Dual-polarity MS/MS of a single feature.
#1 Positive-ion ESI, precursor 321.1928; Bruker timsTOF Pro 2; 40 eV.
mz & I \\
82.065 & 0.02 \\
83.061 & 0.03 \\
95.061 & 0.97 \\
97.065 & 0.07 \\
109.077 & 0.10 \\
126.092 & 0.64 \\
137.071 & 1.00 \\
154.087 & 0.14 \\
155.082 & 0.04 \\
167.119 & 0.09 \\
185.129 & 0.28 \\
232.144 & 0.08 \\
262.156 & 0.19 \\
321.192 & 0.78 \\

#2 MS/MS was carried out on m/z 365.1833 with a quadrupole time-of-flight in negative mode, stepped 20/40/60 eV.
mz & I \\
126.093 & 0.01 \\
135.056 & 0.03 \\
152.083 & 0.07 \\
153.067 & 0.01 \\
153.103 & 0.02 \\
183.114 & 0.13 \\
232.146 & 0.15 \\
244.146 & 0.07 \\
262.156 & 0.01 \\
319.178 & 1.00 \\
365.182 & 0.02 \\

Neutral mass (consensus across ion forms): 320.1855 from 321.1928 as [M+H]+; 320.1851 from 365.1833 as [M+HCOO]-
- Provide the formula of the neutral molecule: C16H24N4O3
- Write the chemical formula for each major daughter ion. from the [M+HCOO]- precursor, 319.178 C16H23N4O3-, 244.146 C14H18N3O-, 232.146 C13H18N3O-, 183.114 C9H15N2O2-, 152.083 C7H10N3O-
- Any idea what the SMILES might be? CNC(=O)C12CCOCC1CN(C(=O)CCc1cncn1C)C2
